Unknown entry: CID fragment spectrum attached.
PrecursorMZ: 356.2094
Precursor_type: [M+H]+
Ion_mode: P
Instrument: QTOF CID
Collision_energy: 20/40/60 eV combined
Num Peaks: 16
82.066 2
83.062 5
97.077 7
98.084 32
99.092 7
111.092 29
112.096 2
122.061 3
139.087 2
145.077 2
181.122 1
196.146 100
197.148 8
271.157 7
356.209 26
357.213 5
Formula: C19H25N5O2
Smiles: Cc1ccc(-c2noc(CN3CCN(CC(=O)NC4CC4)CC3)n2)cc1
Name: N-cyclopropyl-2-(4-{[3-(4-methylphenyl)-1,2,4-oxadiazol-5-yl]methyl}piperazin-1-yl)acetamide
